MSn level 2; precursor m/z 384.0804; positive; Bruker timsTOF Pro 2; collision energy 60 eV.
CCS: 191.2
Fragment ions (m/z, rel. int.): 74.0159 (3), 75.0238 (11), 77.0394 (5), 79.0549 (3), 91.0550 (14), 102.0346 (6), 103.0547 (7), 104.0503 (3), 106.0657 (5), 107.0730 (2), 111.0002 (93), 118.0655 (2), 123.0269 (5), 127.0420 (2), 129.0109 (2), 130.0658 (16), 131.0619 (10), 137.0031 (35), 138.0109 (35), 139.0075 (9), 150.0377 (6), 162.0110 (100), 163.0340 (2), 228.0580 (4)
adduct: [M+H]+
formula: C17H14ClN7S
name: 5-({[5-(3-chlorophenyl)-4-(4-methylphenyl)-4H-1,2,4-triazol-3-yl]sulfanyl}methyl)-1H-1,2,3,4-tetrazole
smiles: c1(Cl)cccc(-c2nnc(SCc3nnn[nH]3)n2-c2ccc(C)cc2)c1
